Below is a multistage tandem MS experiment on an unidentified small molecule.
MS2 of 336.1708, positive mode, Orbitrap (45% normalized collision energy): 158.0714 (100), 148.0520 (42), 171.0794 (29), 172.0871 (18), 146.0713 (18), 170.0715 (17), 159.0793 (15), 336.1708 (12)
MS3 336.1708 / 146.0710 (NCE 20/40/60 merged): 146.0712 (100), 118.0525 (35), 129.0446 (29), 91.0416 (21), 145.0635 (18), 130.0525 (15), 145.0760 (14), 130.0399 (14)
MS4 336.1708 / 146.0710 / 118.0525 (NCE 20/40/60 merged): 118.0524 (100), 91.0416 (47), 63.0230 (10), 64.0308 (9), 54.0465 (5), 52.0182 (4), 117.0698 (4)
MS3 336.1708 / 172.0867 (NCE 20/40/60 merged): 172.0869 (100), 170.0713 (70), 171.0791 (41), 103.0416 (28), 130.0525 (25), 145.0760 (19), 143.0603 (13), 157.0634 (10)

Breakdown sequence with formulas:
C20H22N3O2+, minus C12H14O2 gives C8H8N3+, minus CH2N gives C7H6N2+
C20H22N3O2+, minus C10H12O2 gives C10H10N3+
1. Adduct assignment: [M+H]+
2. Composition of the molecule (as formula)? C20H21N3O2
3. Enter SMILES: COc1cccc(C2CCN(c3ncnc4ccccc34)C2)c1OC
